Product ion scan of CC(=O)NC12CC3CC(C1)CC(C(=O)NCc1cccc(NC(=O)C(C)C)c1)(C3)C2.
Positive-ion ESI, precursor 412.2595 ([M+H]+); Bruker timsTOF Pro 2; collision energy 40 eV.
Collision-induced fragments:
91.055 26 C7H7+
105.070 84
106.066 111 C7H8N+
133.102 344 C10H13+
135.117 70 C10H15+
150.128 26 C10H16N+
161.097 324 C11H13O+
176.108 999 C11H14NO+
178.120 35
192.138 58 C12H18NO+
193.137 29
266.154 43 C18H20NO+
283.181 428 C18H23N2O+
308.201 39
325.228 34 C21H29N2O+
335.212 32 C22H27N2O+
342.218 77 C20H28N3O2+
353.223 725 C22H29N2O2+
CCS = 199.1
